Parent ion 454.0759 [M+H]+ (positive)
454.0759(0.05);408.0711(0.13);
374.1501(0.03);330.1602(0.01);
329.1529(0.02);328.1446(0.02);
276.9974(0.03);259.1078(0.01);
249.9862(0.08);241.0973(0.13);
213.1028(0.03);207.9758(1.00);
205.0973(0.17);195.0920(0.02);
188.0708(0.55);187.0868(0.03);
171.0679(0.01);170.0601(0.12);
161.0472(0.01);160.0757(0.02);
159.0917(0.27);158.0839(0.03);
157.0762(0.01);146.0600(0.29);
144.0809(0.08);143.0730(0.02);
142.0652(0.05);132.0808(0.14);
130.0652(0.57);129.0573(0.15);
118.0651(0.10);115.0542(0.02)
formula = C22H20BrN3O3
fragments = 408.0711 C21H19BrN3O+, 207.9758 C9H7BrN+, 205.0973 C11H13N2O2+, 188.0708 C11H10NO2+, 159.0917 C10H11N2+, 132.0808 C9H10N+, 130.0652 C9H8N+, 129.0573 C9H7N+
diagnostic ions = 159.0917 = tryptophan immonium, 130.0652 = indolylmethyl (quinolinium)
rdbe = 14
smiles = O=C(CCn1ccc2ccc(Br)cc21)NC(Cc1c[nH]c2ccccc12)C(=O)O
instrument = Orbitrap ID-X
collision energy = merged NCE 20/30/60
